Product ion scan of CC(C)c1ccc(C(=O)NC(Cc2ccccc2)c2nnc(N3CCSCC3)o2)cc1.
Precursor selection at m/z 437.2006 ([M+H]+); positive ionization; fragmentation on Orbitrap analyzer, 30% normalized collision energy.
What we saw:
46.0649 Th / 20
104.0523 Th / 4
130.0317 Th / 7
147.0800 Th / 100
170.0378 Th / 4
172.0537 Th / 4
274.1011 Th / 94
